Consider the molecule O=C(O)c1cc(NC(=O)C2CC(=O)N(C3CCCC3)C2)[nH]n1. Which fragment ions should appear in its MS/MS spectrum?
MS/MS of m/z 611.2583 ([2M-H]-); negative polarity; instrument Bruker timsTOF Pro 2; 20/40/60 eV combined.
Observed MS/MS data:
195.1136 (18), 220.1086 (18), 261.1352 (20), 305.1250 (100)
CCS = 274.2
